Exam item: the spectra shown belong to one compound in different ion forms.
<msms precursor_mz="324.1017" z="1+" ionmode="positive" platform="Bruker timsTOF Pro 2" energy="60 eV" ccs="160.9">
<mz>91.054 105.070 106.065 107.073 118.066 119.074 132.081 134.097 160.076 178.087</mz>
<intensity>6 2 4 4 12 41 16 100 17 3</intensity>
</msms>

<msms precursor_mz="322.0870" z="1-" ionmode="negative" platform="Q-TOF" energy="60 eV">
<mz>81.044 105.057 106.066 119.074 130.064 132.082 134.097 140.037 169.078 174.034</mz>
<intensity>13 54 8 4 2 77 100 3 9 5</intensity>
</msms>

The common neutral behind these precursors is 323.0944 from 324.1017 as [M+H]+, 323.0943 from 322.0870 as [M-H]-.
1. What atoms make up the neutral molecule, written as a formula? C14H17N3O4S
2. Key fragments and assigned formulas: from the [M+H]+ precursor, 160.076 C10H10NO+, 134.097 C9H12N+, 132.081 C9H10N+, 119.074 C8H9N+, 118.066 C8H8N+
3. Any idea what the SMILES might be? c1cc(CCC(=O)O)cc(N(C)S(=O)(=O)c2ccn(C)n2)c1
